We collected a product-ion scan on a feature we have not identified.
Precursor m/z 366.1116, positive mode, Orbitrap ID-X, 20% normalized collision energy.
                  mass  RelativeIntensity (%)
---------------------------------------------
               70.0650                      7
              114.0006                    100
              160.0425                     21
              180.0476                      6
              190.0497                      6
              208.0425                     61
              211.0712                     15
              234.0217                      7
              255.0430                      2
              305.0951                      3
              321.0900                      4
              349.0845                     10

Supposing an [M+H]+ ion, M works out to 366.1116 - 1.0073 = 365.1043 Da.
Formula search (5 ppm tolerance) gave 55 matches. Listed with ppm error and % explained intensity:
C14H21F2N3O2S2 0.0 ppm, 100%
C16H19N3O5S -0.6 ppm, 100%
C15H25FNO2PS2 -1.4 ppm, 95%
C11H20ClN7O3S +1.7 ppm, 92%
C10H20N7O4PS +2.2 ppm, 97%
Fragment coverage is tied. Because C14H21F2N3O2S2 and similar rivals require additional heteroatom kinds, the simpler C16H19N3O5S is chosen (-0.6 ppm; RDBE 9).
Main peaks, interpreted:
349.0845 C16H17N2O5S+, loss of ammonia (H3N)
234.0217 C11H8NO3S+, loss of C5H12N2O2
211.0712 C9H11N2O4+, loss of C7H9NOS
208.0425 C10H10NO2S+, loss of C6H10N2O3
160.0425 C6H10NO2S+, loss of C10H10N2O3
114.0006 C4H4NOS+, loss of C12H16N2O4
70.0650 C4H8N+, loss of C12H12N2O5S
Interpreted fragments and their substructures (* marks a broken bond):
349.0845 *C(C(=O)NC1C(=O)N2C1SC(C)(C)C2C(=O)O)c1ccc(O)cc1
160.0425 *C1SC(C)(C)C(C(=O)O)N1*
The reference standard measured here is amoxicillin, C16H19N3O5S, CC1(C)SC2C(NC(=O)C(N)c3ccc(O)cc3)C(=O)N2C1C(=O)O.
NP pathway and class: Amino acids and Peptides > β-lactams
